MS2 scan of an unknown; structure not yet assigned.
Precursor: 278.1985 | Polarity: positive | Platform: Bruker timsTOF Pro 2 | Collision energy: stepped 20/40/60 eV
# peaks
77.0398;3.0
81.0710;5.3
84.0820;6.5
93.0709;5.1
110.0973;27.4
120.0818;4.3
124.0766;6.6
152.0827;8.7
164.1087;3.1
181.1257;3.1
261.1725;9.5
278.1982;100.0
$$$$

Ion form [M+H]+; neutral M computed as 278.1985 - 1.0073 = 277.1912.
10 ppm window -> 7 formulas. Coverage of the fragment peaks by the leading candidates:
C11H24FN5O2 -0.6 ppm, 66%
C12H28N3O2P -2.5 ppm, 59%
C14H23N5O +3.5 ppm, 96%
Best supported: C14H23N5O, mass error +3.5 ppm, RDBE 6.
Observed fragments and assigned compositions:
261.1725 C14H21N4O+, loss of ammonia (H3N)
152.0827 C7H10N3O+, loss of C7H14N2
124.0766 C7H10NO+, loss of C7H14N4
110.0973 C7H12N+, loss of C7H12N4O
84.0820 C5H10N+, loss of C9H14N4O
With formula C14H23N5O, the structure that explains the spectrum is CCc1c(C(=O)N2CC3CCCC3(N)C2)nnn1CC.
